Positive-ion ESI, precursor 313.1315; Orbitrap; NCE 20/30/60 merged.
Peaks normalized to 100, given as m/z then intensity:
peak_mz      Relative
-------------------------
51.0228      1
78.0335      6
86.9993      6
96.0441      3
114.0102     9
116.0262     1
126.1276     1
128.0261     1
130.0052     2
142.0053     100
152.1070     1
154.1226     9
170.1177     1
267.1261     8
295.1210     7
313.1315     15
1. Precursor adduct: [M+H]+
2. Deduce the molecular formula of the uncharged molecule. C15H21ClN2O3
3. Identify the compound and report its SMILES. Cn1cc(Cl)cc1C(=O)N1CCCC(C(C)(C)C(=O)O)C1
